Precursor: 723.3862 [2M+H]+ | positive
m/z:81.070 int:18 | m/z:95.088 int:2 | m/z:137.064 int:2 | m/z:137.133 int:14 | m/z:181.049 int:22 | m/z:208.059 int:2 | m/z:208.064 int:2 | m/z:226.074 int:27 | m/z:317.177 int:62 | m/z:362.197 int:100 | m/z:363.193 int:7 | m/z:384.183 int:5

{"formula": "C20H27NO5", "smiles": "COc1cc(C(=O)OC2CC3CC(C2C)C3(C)C)ccc1OCC(N)=O", "instrument": "Bruker timsTOF Pro 2", "collision_energy": "40 eV", "ccs": "278.2"}
